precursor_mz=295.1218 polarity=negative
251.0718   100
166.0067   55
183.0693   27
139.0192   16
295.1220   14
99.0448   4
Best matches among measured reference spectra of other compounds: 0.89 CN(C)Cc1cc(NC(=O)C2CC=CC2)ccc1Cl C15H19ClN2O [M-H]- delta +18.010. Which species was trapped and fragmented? [M-H]-. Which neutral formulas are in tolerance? C15H21ClN2O2 (-0.3 ppm), C12H24O6S (-1.0 ppm), C8H17F5N4O2 (+6.4 ppm), C8H20N6O4S (+8.1 ppm); 27 CHNOPSFCl formulas within 10 ppm. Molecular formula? C15H21ClN2O2. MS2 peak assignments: 251.0718 C13H14ClNO2-, 183.0693 C9H12ClN2-, 166.0067 C8H5ClNO-. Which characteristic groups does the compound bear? amide, tertiary amine, benzene ring, aryl chloride. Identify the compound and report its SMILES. CN(C)Cc1cc(NC(=O)C2CCCOC2)ccc1Cl. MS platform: Bruker timsTOF Pro 2. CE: 40 eV. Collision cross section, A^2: 175.9.
